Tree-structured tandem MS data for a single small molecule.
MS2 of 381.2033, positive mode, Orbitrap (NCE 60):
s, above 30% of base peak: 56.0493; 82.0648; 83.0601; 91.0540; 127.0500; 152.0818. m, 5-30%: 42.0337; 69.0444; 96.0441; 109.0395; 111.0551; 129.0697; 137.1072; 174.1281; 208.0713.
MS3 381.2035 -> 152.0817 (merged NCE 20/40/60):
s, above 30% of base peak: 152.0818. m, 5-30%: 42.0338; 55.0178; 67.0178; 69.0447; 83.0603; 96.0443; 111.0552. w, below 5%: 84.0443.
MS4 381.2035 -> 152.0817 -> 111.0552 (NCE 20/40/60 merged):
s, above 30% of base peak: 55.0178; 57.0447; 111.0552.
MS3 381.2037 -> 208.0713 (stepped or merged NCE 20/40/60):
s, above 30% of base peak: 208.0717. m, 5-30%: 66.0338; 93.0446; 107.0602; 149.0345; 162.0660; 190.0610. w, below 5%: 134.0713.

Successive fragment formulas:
C20H25N6O2+ -(C13H17)-> C7H8N6O2+
Question: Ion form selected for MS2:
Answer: [M+H]+
Question: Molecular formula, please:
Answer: C20H24N6O2
Question: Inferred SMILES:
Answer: Cc1nnc(Cn2nnc(C(=O)N3CCC(Cc4ccccc4)CC3)c2C)o1
Question: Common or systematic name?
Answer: 4-benzyl-1-{5-methyl-1-[(5-methyl-1,3,4-oxadiazol-2-yl)methyl]-1H-1,2,3-triazole-4-carbonyl}piperidine
